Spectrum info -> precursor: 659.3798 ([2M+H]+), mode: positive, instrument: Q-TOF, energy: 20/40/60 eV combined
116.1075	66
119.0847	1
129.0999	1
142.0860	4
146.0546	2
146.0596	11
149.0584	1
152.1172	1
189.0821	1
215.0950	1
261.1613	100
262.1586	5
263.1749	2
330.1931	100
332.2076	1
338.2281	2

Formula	C17H23N5O2
Fragments	330.1931 C17H24N5O2+; 261.1613 C15H21N2O2+; 116.1075 C6H14NO+
Rdbe	9
Smiles	CCC1CN(C(=O)NCc2ccc(Cn3cncn3)cc2)CCO1
